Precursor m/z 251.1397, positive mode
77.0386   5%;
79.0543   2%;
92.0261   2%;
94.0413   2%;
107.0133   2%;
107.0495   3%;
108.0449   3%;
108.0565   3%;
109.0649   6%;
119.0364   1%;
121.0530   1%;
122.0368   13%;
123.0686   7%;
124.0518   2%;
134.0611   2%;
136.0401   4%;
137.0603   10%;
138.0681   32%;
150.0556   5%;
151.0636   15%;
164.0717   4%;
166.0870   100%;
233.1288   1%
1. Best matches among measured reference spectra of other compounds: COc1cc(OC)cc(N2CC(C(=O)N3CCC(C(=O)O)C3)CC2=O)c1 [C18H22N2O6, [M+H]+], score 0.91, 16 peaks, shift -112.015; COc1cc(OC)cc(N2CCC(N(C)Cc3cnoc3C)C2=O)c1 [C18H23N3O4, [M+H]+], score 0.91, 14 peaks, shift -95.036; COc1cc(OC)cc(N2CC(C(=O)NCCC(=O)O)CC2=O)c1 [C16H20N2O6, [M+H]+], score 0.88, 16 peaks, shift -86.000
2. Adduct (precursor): [M+H]+
3. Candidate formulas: C13H18N2O3 (+2.7 ppm), C8H19ClN6O (+6.1 ppm), C7H19N6O2P (+6.8 ppm); 10 CHNOPSFCl formulas within 10 ppm
4. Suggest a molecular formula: C13H18N2O3
5. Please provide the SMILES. CNC1CCN(c2cc(OC)cc(OC)c2)C1=O
6. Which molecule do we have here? 1-(3,5-dimethoxyphenyl)-3-(methylamino)pyrrolidin-2-one
7. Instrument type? Bruker timsTOF Pro 2
8. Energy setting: 40 eV
9. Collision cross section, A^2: 165.5
